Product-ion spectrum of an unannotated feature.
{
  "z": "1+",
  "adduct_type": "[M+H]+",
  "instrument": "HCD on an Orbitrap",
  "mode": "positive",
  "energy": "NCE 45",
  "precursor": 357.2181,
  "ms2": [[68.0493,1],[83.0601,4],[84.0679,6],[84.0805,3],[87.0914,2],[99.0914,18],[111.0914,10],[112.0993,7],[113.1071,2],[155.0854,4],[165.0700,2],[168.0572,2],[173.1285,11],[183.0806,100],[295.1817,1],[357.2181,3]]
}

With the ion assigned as [M+H]+, the free molecule has mass 357.2181 - 1.0073 = 356.2108.
22 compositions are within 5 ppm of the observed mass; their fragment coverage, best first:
C21H28N2O3 +2.3 ppm, 100%
C11H26F2N8O3 +3.5 ppm, 99%
C12H30FN6O3P +2.0 ppm, 96%
The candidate C21H28N2O3 wins on explained fragment intensity; error +2.3 ppm, RDBE 9.
Identify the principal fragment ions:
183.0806 C13H11O+, loss of C8H18N2O2
173.1285 C8H17N2O2+, loss of C13H12O
112.0993 C6H12N2+, loss of C15H17O3
111.0914 C6H11N2+, loss of C15H18O3
99.0914 C5H11N2+, loss of C16H18O3
Bond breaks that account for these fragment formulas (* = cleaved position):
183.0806 *Cc1cccc(Oc2ccccc2)c1
173.1285 *N1CCN(CCOCCO)CC1
Compound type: Diphenylethers
In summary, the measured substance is OCCOCCN1CCN(Cc2cccc(Oc3ccccc3)c2)CC1, of composition C21H28N2O3.
